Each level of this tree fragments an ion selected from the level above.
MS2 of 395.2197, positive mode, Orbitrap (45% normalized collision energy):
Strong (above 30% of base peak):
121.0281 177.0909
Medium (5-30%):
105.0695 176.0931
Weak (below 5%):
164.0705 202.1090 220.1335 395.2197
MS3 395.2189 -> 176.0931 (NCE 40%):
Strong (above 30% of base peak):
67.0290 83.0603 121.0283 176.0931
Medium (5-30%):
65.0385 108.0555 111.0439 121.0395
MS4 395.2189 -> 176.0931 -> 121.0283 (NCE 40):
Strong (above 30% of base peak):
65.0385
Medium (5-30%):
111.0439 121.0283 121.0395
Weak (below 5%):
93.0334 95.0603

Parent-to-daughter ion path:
C21H27N6O2+ -(C13H17NO2)-> C8H10N5+
adduct: [M+H]+
formula: C21H26N6O2
smiles: C(=O)(NCCNc1cc(-n2ccnc2C)ncn1)c1ccc(OCCCC)cc1
